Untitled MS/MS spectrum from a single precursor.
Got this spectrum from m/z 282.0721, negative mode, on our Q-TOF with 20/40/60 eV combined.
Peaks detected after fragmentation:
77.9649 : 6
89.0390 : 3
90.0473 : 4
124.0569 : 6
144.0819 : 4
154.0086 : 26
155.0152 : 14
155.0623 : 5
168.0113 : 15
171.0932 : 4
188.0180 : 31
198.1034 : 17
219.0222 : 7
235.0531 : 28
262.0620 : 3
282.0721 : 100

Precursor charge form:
[M-H]-
Losses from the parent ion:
FH (hydrogen fluoride) to 262.0620
Predicted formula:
C12H14FN3O2S
Can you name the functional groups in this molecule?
sulfonamide; benzene ring; pyrazole; aryl fluoride
Q: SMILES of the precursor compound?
Cc1ccc(S(=O)(=O)NCc2cnn(C)c2)c(F)c1
